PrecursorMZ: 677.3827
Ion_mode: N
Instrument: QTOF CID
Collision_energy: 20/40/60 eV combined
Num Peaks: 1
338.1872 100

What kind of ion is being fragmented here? [2M-H]-. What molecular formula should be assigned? C20H25N3O2.
